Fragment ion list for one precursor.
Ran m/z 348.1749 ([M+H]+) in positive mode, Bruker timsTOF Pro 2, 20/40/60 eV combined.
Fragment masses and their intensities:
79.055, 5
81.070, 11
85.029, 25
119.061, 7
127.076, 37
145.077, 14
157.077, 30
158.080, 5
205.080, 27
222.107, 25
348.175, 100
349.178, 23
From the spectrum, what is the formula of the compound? C18H25N3O2S. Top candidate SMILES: c1cccc2nc(C(CCSC)NC(=O)CCC3CCCO3)[nH]c12.
